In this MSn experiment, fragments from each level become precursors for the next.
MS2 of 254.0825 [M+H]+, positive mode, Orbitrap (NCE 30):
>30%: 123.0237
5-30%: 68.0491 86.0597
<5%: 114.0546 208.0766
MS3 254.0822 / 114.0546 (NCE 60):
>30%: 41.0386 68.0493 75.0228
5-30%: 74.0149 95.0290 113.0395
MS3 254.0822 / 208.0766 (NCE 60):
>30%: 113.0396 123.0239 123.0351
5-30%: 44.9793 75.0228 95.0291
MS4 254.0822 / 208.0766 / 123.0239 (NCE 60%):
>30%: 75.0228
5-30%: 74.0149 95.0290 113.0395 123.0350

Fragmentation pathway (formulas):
C12H13FNO4+, minus C7H5FO2 gives C5H8NO2+
C12H13FNO4+, minus CH2O2 gives C11H11FNO2+, minus C4H7NO gives C7H4FO+
Formula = C12H12FNO4
Smiles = O=C(O)C1CC(O)CN1C(=O)c1ccc(F)cc1
